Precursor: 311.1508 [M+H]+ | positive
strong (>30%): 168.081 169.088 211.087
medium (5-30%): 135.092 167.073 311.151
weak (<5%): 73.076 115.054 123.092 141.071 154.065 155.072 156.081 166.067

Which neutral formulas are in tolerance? C17H18N4O2 (+1.8 ppm), C16H23ClN2O2 (-4.1 ppm), C13H26O6S (-4.8 ppm), C9H23ClN8S (-6.3 ppm); 32 CHNOPSFCl formulas within 10 ppm. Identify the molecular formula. C17H18N4O2. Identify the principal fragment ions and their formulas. 211.087 C13H11N2O+, 169.088 C12H11N+, 168.081 C12H10N+, 167.073 C12H9N+, 135.092 C8H11N2+. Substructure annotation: lactam, urea, benzene ring, pyridine, piperazine. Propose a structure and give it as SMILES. O=C1CN(C(=O)NCc2ccc(-c3cccnc3)cc2)CCN1. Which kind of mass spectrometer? Bruker timsTOF Pro 2. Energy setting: stepped 20/40/60 eV. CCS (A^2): 177.2.
